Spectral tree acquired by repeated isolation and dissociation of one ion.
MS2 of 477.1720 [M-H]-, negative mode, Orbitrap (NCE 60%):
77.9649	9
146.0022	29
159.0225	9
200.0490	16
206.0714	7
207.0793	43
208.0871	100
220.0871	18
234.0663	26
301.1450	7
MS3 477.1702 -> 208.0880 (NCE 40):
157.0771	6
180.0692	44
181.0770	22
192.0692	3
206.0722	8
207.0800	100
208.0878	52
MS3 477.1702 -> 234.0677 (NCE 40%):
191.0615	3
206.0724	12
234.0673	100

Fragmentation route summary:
C24H25N6O3S- -(C11H15N3O3S)-> C13H10N3-
C24H25N6O3S- -(C10H17N3O2S)-> C14H8N3O-
Formula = C24H26N6O3S
Smiles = CCn1cnc(S(=O)(=O)N2CCCC(C(=O)Nc3ccc(-c4nc5ccccc5[nH]4)cc3)C2)c1
Name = N-[4-(1H-1,3-BENZODIAZOL-2-YL)PHENYL]-1-[(1-ETHYL-1H-IMIDAZOL-4-YL)SULFONYL]PIPERIDINE-3-CARBOXAMIDE
